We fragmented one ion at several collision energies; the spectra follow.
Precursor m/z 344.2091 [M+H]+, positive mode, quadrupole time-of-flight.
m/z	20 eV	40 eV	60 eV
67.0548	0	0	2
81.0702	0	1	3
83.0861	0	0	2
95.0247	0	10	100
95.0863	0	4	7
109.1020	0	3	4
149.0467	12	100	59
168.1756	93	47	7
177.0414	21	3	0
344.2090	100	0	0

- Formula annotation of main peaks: 177.0414 C7H5N4O2+, 168.1756 C11H22N+, 149.0467 C6H5N4O+
- Suggest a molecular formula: C18H25N5O2
- 2D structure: O=C(Cn1ncn2nccc2c1=O)N1CCCC2(CCCCCC2)C1
